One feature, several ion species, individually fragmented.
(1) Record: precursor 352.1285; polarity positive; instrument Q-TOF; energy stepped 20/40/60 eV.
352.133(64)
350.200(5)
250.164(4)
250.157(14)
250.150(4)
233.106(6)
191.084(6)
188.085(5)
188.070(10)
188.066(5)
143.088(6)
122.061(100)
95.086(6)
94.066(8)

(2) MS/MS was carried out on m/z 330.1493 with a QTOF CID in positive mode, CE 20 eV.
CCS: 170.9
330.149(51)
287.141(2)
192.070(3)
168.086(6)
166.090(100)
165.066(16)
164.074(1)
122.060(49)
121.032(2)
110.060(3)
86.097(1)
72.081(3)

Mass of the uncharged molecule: 329.1393 from 352.1285 as [M+Na]+, 329.1420 from 330.1493 as [M+H]+.
formula: C14H23N3O4S
fragments: from the [M+H]+ precursor, 192.070 C7H14NO3S+; 166.090 C6H16NO2S+; 165.066 C8H9N2O2+; 122.060 C7H8NO+
smiles: CCN(C(=O)NCc1ccc(OC)nc1)C(C)CS(C)(=O)=O
name: 3-ethyl-3-(1-methanesulfonylpropan-2-yl)-1-[(6-methoxypyridin-3-yl)methyl]urea
